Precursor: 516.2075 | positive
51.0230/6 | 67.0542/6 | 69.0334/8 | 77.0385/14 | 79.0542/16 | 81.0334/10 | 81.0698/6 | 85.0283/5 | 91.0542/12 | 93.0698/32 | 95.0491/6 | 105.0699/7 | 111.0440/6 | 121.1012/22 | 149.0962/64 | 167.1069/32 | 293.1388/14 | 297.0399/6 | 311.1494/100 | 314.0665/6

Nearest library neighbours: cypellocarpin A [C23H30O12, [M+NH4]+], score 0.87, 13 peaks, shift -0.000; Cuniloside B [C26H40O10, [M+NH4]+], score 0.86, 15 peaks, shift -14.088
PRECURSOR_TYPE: [M+NH4]+
Monoisotopic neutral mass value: 498.1737
Which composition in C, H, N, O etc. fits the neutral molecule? C23H30O12
Annotated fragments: 311.1494 C16H23O6+; 167.1069 C10H15O2+; 149.0962 C10H13O+
Notable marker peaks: 77.0385 = phenyl
Which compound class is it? Saccharolipids
functional_groups: carboxylic acid; ester; phenol; alcohol; glycoside; benzene ring
What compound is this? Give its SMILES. CC(C)(O)C1CC=C(C(=O)OCC2OC(Oc3c(O)cc(C(=O)O)cc3O)C(O)C(O)C2O)CC1
Taxonomic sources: Eucalyptus globulus
MS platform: Orbitrap ID-X, MSn scans merged into one pseudo-MS2
Energy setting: NCE 15/20/40/60 merged
